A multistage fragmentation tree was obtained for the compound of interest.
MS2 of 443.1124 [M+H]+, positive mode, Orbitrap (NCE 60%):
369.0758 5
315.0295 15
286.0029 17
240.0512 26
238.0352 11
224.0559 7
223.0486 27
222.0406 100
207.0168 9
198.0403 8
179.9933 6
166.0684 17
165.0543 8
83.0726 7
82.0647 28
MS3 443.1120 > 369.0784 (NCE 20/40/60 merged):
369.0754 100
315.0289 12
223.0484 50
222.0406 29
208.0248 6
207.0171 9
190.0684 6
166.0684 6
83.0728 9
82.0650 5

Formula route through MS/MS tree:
C19H27N2O4S3+ -(C3H6O2)-> C16H21N2O2S3+
Formula	C19H26N2O4S3
Smiles	CCOC(=O)C1CCN(S(=O)(=O)c2cc(-c3nc(C(C)(C)C)cs3)cs2)CC1
Name	ETHYL 1-{[4-(4-TERT-BUTYL-1,3-THIAZOL-2-YL)THIOPHEN-2-YL]SULFONYL}PIPERIDINE-4-CARBOXYLATE
